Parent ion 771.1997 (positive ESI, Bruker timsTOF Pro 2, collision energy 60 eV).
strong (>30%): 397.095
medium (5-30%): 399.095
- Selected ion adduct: [2M+Na]+
- Monoisotopic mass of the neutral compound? 374.1049
- Molecular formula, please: C17H18N4O4S
- Molecular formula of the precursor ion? C34H36N8NaO8S2+
